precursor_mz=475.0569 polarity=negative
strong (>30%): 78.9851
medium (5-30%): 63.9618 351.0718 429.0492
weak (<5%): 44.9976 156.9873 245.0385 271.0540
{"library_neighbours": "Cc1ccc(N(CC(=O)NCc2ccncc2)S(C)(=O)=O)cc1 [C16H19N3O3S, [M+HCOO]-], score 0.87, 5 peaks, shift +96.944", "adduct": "[M+HCOO]-", "formula": "C18H20ClFN2O3S2", "precursor_ion": "C19H21ClFN2O5S2-", "fragments": "63.9618 O2S-", "smiles": "CS(=O)(=O)N(CC(=O)NCCSCc1cccc(Cl)c1)c1ccc(F)cc1", "instrument": "Orbitrap ID-X", "collision_energy": "15% (normalized)"}
